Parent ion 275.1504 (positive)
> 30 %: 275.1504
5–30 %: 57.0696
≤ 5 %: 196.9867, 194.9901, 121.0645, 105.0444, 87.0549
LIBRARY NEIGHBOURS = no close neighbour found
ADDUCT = [M+H]+
FORMULA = C14H18N4O2
DIAGNOSTIC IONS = 57.0696 = butyl cation
GROUPS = amide; pyridine
SMILES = CC(NC(=O)C(C)(C)C)c1nc(-c2ccncc2)no1
INSTRUMENT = Orbitrap ID-X
COLLISION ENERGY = NCE 20%
